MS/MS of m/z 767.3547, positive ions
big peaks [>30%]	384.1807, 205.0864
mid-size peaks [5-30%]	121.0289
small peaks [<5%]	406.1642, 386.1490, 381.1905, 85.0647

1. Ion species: [2M+H]+
2. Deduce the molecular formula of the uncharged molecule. C22H25NO5
3. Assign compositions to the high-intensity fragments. 384.1807 C22H26NO5+; 205.0864 C12H13O3+; 121.0289 C7H5O2+
4. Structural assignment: CN(CC1COc2ccccc2O1)C(=O)c1ccc(OCC2CCCO2)cc1
5. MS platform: Bruker timsTOF Pro 2
6. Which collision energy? stepped 20/40/60 eV
7. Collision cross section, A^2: 275.6
